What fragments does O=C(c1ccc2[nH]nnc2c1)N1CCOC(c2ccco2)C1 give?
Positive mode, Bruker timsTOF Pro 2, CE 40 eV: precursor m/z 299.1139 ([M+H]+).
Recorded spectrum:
strong (>30%): 118.0292 90.0344 146.0354
medium (5-30%): 116.0506 128.0620 129.0698
weak (<5%): 89.0392 127.0548 154.0884 115.0547
Collision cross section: 169.4
